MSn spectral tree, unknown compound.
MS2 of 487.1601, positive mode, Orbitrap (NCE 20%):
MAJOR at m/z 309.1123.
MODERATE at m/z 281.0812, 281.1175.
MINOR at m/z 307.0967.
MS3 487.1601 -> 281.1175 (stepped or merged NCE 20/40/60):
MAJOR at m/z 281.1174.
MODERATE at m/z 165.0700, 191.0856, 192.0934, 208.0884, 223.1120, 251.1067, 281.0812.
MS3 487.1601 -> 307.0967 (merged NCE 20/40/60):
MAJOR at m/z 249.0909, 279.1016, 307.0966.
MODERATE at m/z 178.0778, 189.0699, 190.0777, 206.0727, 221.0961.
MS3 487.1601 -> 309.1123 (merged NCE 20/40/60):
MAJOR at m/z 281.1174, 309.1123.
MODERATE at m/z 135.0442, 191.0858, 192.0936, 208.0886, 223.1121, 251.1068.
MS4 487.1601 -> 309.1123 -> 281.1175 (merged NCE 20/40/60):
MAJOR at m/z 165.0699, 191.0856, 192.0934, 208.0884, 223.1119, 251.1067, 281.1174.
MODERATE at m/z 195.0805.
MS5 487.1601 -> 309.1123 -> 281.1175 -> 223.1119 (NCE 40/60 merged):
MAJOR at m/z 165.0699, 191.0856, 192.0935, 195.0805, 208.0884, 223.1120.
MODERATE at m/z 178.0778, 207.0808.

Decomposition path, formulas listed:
C25H27O10+ -(C7H10O7)-> C18H17O3+
C25H27O10+ -(C6H12O6)-> C19H15O4+
C25H27O10+ -(C6H10O6)-> C19H17O4+ -(CO)-> C18H17O3+ -(C2H2O2)-> C16H15O+
{"adduct": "[M+H-H2O]+", "formula": "C25H28O11", "np_class": "Shikimates and Phenylpropanoids; Lignans; Neolignans", "smiles": "COc1cc(C(O)CCOC2OC(CO)C(O)C(O)C2O)cc2cc(-c3ccc4c(c3)OCO4)oc12", "reported_from": "Styrax obassis"}
